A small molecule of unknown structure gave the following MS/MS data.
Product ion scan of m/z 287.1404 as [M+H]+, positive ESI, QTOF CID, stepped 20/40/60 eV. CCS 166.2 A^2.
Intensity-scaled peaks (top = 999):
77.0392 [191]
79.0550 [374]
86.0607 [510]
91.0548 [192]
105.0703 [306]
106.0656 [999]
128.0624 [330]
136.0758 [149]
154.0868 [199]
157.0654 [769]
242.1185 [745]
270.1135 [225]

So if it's [M+H]+, the molecule itself is 287.1404 - 1.0073 = 286.1331 Da.
Of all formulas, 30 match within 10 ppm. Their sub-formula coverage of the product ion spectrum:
C13H19FN2O4 +0.8 ppm, 78%
C9H18N8OS +2.4 ppm, 78%
C16H18N2O3 +4.8 ppm, 100%
C11H19ClN6O +7.8 ppm, 74%
C10H19N6O2P +8.4 ppm, 100%
Parsimony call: C16H18N2O3 (+4.8 ppm, RDBE 9) beats C10H19N6O2P, which covers the fragments equally but needs more heteroatom kinds.
Going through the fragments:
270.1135 C16H16NO3+, loss of ammonia (H3N)
242.1185 C15H16NO2+, loss of formamide (or NH3 + CO) (CH3NO)
157.0654 C11H9O+, loss of C5H10N2O2
154.0868 C8H12NO2+, loss of C8H7NO
106.0656 C7H8N+, loss of C9H11NO3
91.0548 C7H7+, loss of C9H12N2O3; benzyl/tropylium
86.0607 C4H8NO+, loss of C12H11NO2
79.0550 C6H7+, loss of C10H12N2O3
77.0392 C6H5+, loss of C10H14N2O3; phenyl
Give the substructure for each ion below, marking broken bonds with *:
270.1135 *C(C(=O)N1CCOC(c2ccco2)C1)c1ccccc1
154.0868 *N1CCOC(c2ccco2)C1
106.0656 *C(N)c1ccccc1
91.0548 *C(*)c1ccccc1
Which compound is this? 2-amino-1-[2-(furan-2-yl)morpholin-4-yl]-2-phenylethan-1-one, C16H18N2O3, SMILES NC(C(=O)N1CCOC(c2ccco2)C1)c1ccccc1.
